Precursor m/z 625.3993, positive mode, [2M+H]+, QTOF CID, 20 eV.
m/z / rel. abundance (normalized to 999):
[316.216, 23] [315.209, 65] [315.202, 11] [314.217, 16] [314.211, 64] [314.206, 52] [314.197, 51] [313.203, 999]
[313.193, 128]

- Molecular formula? C18H24N4O
- Label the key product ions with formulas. 313.203 C18H25N4O+
